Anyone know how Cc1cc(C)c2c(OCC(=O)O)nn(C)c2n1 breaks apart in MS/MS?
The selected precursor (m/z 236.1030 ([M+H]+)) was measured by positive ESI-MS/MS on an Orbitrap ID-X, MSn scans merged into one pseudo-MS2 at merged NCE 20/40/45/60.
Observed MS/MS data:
Abundant (> 30 %): m/z 163.074 124.076 107.073 79.054 178.097 106.065
Less abundant (5–30 %): m/z 177.090 77.039 51.023 95.049 236.103 120.056
